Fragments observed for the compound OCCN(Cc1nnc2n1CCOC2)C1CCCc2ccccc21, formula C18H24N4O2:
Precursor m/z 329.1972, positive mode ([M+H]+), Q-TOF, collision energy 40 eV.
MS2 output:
# faint (<5%)
91.0540 [C7H7+]	74.0601 [C3H8NO+]
# moderate (5-30%)
82.0400 [C3H4N3+]	199.1192 [C8H15N4O2+]
# intense (>30%)
126.0665 [C5H8N3O+]	131.0858 [C10H11+]
